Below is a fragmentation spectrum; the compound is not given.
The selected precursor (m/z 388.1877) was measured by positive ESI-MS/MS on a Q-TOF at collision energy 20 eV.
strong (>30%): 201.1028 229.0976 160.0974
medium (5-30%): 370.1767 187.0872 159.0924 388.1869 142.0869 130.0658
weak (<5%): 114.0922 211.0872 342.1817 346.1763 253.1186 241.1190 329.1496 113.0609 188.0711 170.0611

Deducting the [M+H]+ adduct from the precursor gives 388.1877 - 1.0073 = 387.1804 Da.
Candidates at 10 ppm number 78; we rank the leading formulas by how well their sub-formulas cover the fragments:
C20H25N3O5 +2.6 ppm, 100%
C18H22FN7O2 -3.8 ppm, 100%
C18H30NO6P -1.7 ppm, 99%
Coverage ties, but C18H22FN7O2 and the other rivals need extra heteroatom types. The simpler C20H25N3O5 is right (+2.6 ppm; RDBE 10).
Explained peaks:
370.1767 C20H24N3O4+, loss of water (H2O)
229.0976 C13H13N2O2+, loss of C7H13NO3
201.1028 C12H13N2O+, loss of C8H13NO4
187.0872 C11H11N2O+, loss of C9H15NO4
160.0974 C7H14NO3+, loss of C13H12N2O2
Record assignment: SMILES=CC(=O)NC(Cc1c[nH]c2ccccc12)C(=O)NCC1(C(=O)O)CCOCC1; formula=C20H25N3O5
